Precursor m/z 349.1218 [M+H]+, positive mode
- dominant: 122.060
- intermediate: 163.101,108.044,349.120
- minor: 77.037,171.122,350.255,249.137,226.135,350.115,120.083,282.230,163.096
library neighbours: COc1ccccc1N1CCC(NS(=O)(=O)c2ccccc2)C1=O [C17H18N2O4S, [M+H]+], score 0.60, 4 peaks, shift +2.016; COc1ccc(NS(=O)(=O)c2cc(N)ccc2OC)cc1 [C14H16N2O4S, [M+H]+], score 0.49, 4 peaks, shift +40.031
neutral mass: 348.1144
candidate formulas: C17H20N2O4S (+0.4 ppm), C15H22F2N2OS2 (+1.0 ppm), C13H19F2N4O3P (-5.1 ppm), C9H16F4N6O4 (-6.9 ppm), C17H20F4OS (-7.4 ppm); 90 CHNOPSFCl formulas within 10 ppm
formula: C17H20N2O4S
precursor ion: C17H21N2O4S+
fragments: 122.060 C7H8NO+, 108.044 C6H6NO+, 77.037 C6H5+
diagnostic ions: 77.037 = phenyl
smiles: COc1ccc(NS(=O)(=O)c2c(C)cc(NC(C)=O)cc2C)cc1
instrument: Bruker timsTOF Pro 2
collision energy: 20 eV
ccs: 190.0
